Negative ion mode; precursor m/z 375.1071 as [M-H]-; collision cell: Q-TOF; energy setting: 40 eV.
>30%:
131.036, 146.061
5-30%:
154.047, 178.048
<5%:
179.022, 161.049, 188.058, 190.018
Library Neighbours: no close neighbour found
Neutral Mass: 376.1147
Candidate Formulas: C15H19ClF6N2 (+0.7 ppm), C18H15F3N4O2 (-0.9 ppm), C12H20ClF3N4O4 (+4.9 ppm), C20H22ClFN2S (-8.6 ppm); 131 CHNOPSFCl formulas within 10 ppm
Formula: C18H15F3N4O2
Groups: amide; methoxy; benzene ring; aryl fluoride
Smiles: COc1cccc(-n2cc(C(=O)NCC(F)(F)c3cccc(F)c3)nn2)c1
Name: N-[2,2-difluoro-2-(3-fluorophenyl)ethyl]-1-(3-methoxyphenyl)-1H-1,2,3-triazole-4-carboxamide
